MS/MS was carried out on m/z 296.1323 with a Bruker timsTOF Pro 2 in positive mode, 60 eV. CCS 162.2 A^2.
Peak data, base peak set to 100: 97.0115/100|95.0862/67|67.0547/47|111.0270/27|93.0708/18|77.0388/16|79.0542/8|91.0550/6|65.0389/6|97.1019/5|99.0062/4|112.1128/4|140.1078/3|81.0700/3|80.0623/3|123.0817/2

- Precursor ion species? [M+H]+
- What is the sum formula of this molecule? C15H21NO3S
- Enter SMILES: O=C(CCc1ccsc1)NC1CCCCCC1C(=O)O
